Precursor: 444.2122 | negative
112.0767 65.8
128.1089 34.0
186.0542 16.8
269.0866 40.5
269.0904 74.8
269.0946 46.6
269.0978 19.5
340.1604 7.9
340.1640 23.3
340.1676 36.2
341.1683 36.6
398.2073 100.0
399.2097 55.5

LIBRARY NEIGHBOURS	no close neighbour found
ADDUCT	[M+HCOO]-
FORMULA	C20H28F3N3O2
FRAGMENTS	398.2073 C20H27F3N3O2-, 340.1640 C17H21F3N3O-, 269.0904 C13H12F3N2O-, 128.1089 C7H14NO-, 112.0767 C6H10NO-
NEUTRAL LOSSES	CH2O2 (formic acid from the adduct) to 398.2073
SMILES	CC(C)(O)C1CCCN1C(=O)NC1CCN(Cc2ccc(C(F)(F)F)cc2)C1
INSTRUMENT	Bruker timsTOF Pro 2
COLLISION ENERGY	40 eV
CCS	207.5
